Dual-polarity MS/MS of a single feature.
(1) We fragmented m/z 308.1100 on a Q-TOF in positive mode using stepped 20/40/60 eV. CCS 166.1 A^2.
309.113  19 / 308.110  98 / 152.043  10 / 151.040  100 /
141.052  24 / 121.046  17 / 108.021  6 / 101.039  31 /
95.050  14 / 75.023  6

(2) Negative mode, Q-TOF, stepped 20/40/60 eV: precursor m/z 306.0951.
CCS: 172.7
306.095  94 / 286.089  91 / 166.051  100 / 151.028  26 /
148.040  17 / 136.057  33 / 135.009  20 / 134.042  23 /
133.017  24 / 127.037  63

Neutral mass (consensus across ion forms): 307.1027 from 308.1100 as [M+H]+; 307.1024 from 306.0951 as [M-H]-
- Anyone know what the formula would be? C16H15F2NO3
- Write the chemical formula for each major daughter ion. from the [M+H]+ precursor, 151.040 C8H7O3+; 141.052 C8H7F2+; 75.023 C6H3+
- SMILES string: COc1ccc(C(=O)NCCc2c(F)cccc2F)c(O)c1
- Name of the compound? N-[2-(2,6-difluorophenyl)ethyl]-2-hydroxy-4-methoxybenzamide
